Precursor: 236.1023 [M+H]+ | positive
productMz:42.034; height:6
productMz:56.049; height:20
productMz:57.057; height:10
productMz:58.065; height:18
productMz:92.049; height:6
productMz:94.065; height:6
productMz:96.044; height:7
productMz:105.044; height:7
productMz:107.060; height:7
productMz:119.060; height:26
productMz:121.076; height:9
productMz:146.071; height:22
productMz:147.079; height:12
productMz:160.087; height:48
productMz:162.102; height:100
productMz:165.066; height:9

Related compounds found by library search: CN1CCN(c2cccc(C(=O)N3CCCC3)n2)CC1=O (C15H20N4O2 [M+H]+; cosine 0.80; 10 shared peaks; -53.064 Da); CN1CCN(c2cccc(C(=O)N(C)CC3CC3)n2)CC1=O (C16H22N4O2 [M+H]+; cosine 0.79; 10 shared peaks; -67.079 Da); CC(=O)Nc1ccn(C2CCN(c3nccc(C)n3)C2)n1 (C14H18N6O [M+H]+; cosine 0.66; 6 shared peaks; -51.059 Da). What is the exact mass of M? 235.0957. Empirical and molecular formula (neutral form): C11H13N3O3. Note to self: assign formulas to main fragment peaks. 162.102 C9H12N3+, 160.087 C9H10N3+, 146.071 C8H8N3+, 119.060 C7H7N2+, 56.049 C3H6N+. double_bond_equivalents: 7. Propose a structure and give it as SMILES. CN1CCN(c2cccc(C(=O)O)n2)CC1=O. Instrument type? Orbitrap ID-X. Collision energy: NCE 60.
